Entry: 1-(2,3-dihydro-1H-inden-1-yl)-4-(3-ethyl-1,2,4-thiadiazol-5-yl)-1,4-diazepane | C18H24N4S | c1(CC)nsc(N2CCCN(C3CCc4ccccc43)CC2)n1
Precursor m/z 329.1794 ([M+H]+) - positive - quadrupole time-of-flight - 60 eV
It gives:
strong (>30%): 117.070 115.054
medium (5-30%): 91.055
weak (<5%): 113.017 88.022 142.044
